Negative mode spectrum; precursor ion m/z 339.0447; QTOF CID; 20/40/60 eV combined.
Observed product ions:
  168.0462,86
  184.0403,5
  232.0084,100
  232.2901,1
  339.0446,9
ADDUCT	[M-H]-
FORMULA	C17H12N2O4S
NAME	N-(2-hydroxyphenyl)-3-oxo-2-azatricyclo[6.3.1.0,4,12]dodeca-1(11),4(12),5,7,9-pentaene-9-sulfonamide
SMILES	O=C1Nc2ccc(S(=O)(=O)Nc3ccccc3O)c3cccc1c23
